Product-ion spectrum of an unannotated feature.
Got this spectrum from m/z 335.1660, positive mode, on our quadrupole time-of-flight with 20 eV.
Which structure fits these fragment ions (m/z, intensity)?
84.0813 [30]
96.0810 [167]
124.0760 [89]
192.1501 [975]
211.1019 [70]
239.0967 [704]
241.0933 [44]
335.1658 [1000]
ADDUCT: [M+H]+
FORMULA: C15H22N6OS
SMILES: n1nc(C)sc1NC(=O)CN1CCCC1Cn1nc(C)cc1C
NAME: 2-{2-[(3,5-dimethyl-1H-pyrazol-1-yl)methyl]pyrrolidin-1-yl}-N-(5-methyl-1,3,4-thiadiazol-2-yl)acetamide
